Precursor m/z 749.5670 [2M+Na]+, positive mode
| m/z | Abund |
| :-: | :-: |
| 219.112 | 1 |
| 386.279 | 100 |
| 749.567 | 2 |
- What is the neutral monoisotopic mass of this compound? 363.2886
- What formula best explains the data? C21H37N3O2
- Inferred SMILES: CC(C)C(=O)N1CCC(NC(=O)N2CCCC3(CCCCC3)CC2)CC1
- Instrument: Bruker timsTOF Pro 2
- Energy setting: 20/40/60 eV combined
- Collision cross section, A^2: 277.5
